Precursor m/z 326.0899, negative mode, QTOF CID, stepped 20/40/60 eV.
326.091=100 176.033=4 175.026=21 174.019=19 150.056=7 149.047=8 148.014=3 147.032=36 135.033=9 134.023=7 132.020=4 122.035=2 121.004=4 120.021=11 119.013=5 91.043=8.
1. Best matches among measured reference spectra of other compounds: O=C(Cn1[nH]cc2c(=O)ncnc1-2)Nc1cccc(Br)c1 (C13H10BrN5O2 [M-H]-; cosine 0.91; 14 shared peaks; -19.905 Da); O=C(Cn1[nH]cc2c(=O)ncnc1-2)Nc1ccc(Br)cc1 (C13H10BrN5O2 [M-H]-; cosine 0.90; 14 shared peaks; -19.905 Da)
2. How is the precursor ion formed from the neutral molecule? [M-H]-
3. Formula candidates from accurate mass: C8H19ClN7O3P (-1.1 ppm), C15H13N5O4 (+1.3 ppm), C8H10F5N9 (-2.3 ppm), C14H24Cl2FNS (-5.7 ppm), C13H12F3N5O2 (+8.8 ppm); 56 CHNOPSFCl formulas within 10 ppm
4. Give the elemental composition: C15H13N5O4
5. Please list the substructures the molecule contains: ester, amide, methoxy, benzene ring, pyrazole, pyrimidine
6. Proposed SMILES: COC(=O)c1cccc(NC(=O)Cn2[nH]cc3c(=O)ncnc2-3)c1
